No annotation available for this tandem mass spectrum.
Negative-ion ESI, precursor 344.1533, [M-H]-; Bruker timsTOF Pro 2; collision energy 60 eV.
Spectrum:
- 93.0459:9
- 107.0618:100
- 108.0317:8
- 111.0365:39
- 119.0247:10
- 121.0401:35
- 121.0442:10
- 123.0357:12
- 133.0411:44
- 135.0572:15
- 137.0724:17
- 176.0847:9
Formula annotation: C17H20FN5O2
Please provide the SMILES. O=C(c1c[nH]nc1C1CCOC1)N1CCN(c2ccc(F)cn2)CC1
